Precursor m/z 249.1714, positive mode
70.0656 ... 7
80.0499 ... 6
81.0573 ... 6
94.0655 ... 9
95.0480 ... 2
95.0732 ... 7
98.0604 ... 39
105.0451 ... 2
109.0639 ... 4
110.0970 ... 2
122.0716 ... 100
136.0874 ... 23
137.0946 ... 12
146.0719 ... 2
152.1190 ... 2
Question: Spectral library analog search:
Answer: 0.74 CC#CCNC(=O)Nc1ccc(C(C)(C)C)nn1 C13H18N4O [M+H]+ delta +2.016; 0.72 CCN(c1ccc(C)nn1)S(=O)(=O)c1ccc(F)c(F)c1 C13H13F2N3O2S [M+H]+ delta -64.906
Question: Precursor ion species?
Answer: [M+H]+
Question: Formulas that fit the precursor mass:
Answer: C13H20N4O (+1.7 ppm), C10H21FN4O2 (-2.9 ppm), C13H28S2 (+3.5 ppm), C12H24O5 (+7.1 ppm); 6 CHNOPSFCl formulas within 10 ppm
Question: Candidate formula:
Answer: C13H20N4O
Question: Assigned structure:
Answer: c1(NC2CC(=O)N(C)C2)nccc(C(C)(C)C)n1
Question: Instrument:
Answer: Bruker timsTOF Pro 2
Question: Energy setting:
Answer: 60 eV
Question: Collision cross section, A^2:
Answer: 160.3
